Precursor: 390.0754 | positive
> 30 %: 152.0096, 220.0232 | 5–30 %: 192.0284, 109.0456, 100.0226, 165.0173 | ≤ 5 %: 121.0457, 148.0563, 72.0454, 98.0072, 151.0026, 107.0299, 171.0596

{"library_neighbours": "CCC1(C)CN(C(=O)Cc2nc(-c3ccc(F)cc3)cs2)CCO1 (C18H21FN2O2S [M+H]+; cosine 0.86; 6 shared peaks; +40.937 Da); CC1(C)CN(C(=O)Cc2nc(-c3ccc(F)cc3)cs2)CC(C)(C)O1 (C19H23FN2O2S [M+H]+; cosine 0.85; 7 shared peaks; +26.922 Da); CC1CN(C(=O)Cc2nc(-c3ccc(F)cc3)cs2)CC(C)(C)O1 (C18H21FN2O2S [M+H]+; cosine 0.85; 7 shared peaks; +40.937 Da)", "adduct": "[M+H]+", "formula": "C18H16FN3O2S2", "fragments": "220.0232 C11H7FNOS+; 192.0284 C10H7FNS+; 109.0456 C7H6F+", "diagnostic_ions": "109.0456 = fluorobenzyl", "smiles": "s1cc(-c2ccc(F)cc2)nc1CC(=O)N1CCOC(c2nccs2)C1", "instrument": "Bruker timsTOF Pro 2", "collision_energy": "60 eV", "ccs": "187.5"}
